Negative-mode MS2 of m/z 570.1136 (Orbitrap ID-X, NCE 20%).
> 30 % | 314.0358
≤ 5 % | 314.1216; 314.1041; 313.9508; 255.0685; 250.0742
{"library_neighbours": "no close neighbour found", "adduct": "[M-H]-", "candidate_formulas": "C27H27Cl2N5O3S (-0.5 ppm), C18H22F4N7O8P (+0.9 ppm), C22H26F4NO10P (-3.8 ppm); 366 CHNOPSFCl formulas within 5 ppm", "formula": "C27H27Cl2N5O3S", "groups": "amide; sulfonamide; guanidine; benzene ring; aryl chloride", "smiles": "CC(C)C(N=C(NS(=O)(=O)c1ccc(Cl)cc1)N1CC(c2ccccc2)C(c2ccc(Cl)cc2)=N1)C(N)=O"}
